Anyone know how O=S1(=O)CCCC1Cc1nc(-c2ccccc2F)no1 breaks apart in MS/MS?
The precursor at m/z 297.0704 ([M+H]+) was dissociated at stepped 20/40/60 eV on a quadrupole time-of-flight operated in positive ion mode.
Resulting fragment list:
mz;INTENSITY
66.046;6
67.054;9
68.026;9
81.034;22
85.011;7
97.011;100
99.044;12
109.031;13
115.022;81
125.006;22
136.044;45
137.051;32
143.017;98
161.027;74
204.070;19
297.071;60
Collision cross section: 158.4
